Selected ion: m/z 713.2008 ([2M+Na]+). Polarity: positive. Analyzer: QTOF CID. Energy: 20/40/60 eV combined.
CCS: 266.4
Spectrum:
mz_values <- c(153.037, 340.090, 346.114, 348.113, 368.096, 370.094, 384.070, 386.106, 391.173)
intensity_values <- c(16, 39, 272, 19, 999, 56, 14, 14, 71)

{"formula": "C16H16FN5OS", "smiles": "Cc1sc(C(=O)Nc2cc(-n3nnnc3C)ccc2F)cc1CC"}
